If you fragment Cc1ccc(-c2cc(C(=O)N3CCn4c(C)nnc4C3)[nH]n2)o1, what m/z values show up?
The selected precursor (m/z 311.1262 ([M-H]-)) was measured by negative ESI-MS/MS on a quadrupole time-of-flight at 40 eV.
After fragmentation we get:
> 65.014   0.022 C3HN2-
> 105.046   0.157 C6H5N2-
> 106.030   0.846
> 137.083   0.065 C6H9N4-
> 147.057   1.000 C8H7N2O-
> 216.078   0.650 C11H10N3O2-
CCS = 182.4
